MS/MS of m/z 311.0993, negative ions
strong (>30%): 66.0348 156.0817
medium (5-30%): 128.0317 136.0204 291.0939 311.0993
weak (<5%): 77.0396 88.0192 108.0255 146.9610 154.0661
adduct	[M-H]-
formula	C18H14F2N2O
fragments	291.0939 C18H12FN2O-; 156.0817 C11H10N-; 136.0204 C7H3FNO-; 128.0317 C6H4F2N-; 66.0348 C4H4N-
smiles	O=C(Nc1cc(F)ccc1F)C(c1ccccc1)n1cccc1
instrument	Orbitrap ID-X, MSn scans merged into one pseudo-MS2
collision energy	stepped or merged NCE 20/30/40/60
